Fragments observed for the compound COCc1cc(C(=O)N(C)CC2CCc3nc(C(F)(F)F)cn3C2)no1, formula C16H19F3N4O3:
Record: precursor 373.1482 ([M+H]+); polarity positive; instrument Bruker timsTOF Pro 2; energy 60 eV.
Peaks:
strong (>30%): 149.0324 [C5H4F3N2+] 150.0402 [C5H5F3N2+] 168.0497 [C8H6F2N2+] 169.0572 [C8H7F2N2+] 183.0732 [C9H9F2N2+] 189.0640 [C8H8F3N2+]
medium (5-30%): 140.0346 [C6H6NO3+] 163.0666 [C9H8FN2+] 175.0474 [C7H6F3N2+] 181.0573 [C9H7F2N2+] 187.0477 [C8H6F3N2+] 203.0790 [C9H10F3N2+]
